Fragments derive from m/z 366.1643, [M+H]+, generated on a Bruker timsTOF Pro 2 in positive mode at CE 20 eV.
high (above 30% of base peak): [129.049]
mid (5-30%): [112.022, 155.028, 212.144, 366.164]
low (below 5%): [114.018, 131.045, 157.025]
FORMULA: C21H23N3OS
NAME: 1-(3,3-diphenylpropyl)-3-[(4-methyl-1,3-thiazol-2-yl)methyl]urea
SMILES: Cc1csc(CNC(=O)NCCC(c2ccccc2)c2ccccc2)n1
